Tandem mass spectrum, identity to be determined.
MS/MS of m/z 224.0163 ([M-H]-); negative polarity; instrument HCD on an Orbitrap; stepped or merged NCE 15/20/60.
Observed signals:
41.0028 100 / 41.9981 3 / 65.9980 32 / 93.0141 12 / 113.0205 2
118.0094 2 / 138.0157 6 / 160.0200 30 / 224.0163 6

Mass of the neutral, [M-H]- basis: 224.0163 + 1.0073 = 225.0236 Da
Of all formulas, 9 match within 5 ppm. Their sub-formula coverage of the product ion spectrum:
C10H5F2NO3 -0.8 ppm, 100%
C5H6ClF2N5O +3.0 ppm, 96%
C7H12ClNO3S +4.2 ppm, 89%
C13H4FNO2 +4.3 ppm, 96%
C6H12NO4PS +4.9 ppm, 89%
Second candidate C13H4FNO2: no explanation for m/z 113.0205. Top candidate C10H5F2NO3: C6H3F2-.
Highest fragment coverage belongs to C10H5F2NO3, which deviates by -0.8 ppm and has RDBE 8.
Explained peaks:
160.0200 C9H3FNO-, loss of CHFO2
93.0141 C6H2F-, loss of C4H2FNO3
65.9980 C3NO-, loss of C7H4F2O2
Product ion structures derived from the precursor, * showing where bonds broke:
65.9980 *c1cc(*)on1
Compound: c1(F)cccc(F)c1-c1cc(C(=O)O)on1; Formula: C10H5F2NO3
